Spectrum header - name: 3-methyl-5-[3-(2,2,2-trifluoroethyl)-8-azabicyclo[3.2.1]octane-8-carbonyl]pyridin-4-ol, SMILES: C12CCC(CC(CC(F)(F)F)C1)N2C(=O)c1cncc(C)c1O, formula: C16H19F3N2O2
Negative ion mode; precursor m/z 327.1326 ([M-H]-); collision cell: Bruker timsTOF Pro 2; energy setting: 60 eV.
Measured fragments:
TALL [above 30% of base peak]: m/z 107.0381 [C6H5NO-]; 108.0457 [C6H6NO-]
MEDIUM [5-30%]: m/z 133.0404 [C7H5N2O-]; 151.0514 [C7H7N2O2-]; 177.0671 [C9H9N2O2-]; 327.1324 [C16H18F3N2O2-]
SHORT [below 5%]: m/z 106.0292 [C6H4NO-]; 135.0325 [C7H5NO2-]; 136.0403 [C7H6NO2-]; 203.0829 [C11H11N2O2-]
CCS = 173.4
